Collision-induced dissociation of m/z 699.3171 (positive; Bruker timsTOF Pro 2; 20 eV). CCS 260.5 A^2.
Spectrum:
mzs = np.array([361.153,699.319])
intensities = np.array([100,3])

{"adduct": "[2M+Na]+", "neutral_mass": "338.1630", "formula": "C20H22N2O3"}
